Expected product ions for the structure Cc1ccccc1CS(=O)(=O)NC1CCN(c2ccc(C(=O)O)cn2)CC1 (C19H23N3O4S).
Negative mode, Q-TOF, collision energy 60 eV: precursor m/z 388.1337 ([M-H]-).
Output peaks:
strong (>30%): 105.046 [C6H5N2-] 121.077 [C7H9N2-] 176.119 [C10H14N3-]
medium (5-30%): 63.963 [O2S-] 64.972 [HO2S-] 93.046 [C5H5N2-] 115.009 119.061 [C7H7N2-] 137.035 [C6H5N2O2-] 149.035 [C7H5N2O2-] 165.066 [C8H9N2O2-] 174.104 [C10H12N3-]
weak (<5%): 76.019 [C5H2N-] 92.038 [C5H4N2-] 136.027 [C6H4N2O2-] 163.052 [C8H7N2O2-] 175.088 [C10H11N2O-]
CCS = 196.7
